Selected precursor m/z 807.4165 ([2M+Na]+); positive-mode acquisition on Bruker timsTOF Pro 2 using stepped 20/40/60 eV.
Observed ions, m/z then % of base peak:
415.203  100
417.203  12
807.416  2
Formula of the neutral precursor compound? C21H32N2O3S
